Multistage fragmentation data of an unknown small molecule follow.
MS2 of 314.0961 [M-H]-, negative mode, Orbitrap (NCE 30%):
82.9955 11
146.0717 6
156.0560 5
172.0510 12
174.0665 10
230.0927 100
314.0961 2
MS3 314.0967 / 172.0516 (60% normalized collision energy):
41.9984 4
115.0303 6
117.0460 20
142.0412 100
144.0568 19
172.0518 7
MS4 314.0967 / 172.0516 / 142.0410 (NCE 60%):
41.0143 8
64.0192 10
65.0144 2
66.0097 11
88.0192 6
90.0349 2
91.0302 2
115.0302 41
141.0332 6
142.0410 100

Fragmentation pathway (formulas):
C16H16N3O2S-, minus C7H10OS gives C9H6N3O-, minus CH2O gives C8H4N3-
Top-ranked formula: C16H17N3O2S
Structure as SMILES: O=C(Cn1c(NCCCO)nc2ccccc21)c1cccs1
